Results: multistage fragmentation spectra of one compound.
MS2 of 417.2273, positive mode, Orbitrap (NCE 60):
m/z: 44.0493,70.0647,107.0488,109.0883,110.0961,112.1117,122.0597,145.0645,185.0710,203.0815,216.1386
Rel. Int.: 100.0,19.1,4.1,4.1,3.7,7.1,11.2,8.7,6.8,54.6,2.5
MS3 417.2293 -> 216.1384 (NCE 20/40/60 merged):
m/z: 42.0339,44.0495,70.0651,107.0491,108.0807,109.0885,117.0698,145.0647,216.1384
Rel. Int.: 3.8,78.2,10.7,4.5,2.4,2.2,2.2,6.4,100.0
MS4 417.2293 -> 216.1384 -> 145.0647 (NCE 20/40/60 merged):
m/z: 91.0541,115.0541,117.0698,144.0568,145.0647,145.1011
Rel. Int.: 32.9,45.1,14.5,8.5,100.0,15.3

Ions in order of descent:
C25H29N4O2+ -(C11H11N3O)-> C14H18NO+ -(C4H9N)-> C10H9O+
Which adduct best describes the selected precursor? [M+H]+. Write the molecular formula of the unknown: C25H28N4O2. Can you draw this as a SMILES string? C1(NC(=O)c2nc(-c3ccccc3)[nH]c2C)CC2(CCN(C)CC2)Oc2ccccc21.
